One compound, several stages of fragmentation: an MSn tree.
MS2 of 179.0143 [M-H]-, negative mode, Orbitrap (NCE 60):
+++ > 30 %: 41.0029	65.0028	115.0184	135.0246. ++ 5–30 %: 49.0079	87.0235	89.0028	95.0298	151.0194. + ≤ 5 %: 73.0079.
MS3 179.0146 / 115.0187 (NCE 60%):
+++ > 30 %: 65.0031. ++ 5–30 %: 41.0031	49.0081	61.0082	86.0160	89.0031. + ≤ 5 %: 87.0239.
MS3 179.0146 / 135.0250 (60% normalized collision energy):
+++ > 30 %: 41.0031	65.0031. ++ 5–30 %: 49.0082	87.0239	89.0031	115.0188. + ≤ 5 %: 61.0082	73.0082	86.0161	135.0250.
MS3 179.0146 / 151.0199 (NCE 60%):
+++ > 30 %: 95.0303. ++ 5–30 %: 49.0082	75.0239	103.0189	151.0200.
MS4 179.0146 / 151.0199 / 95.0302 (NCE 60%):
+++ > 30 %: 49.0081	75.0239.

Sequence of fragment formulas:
C9H4FO3-, minus CHFO2 gives C8H3O-
C9H4FO3-, minus CO2 gives C8H4FO-
C9H4FO3-, minus CO gives C8H4FO2-, minus C2O2 gives C6H4F-
{"formula": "C9H5FO3", "smiles": "O=C(O)c1coc2ccc(F)cc12"}
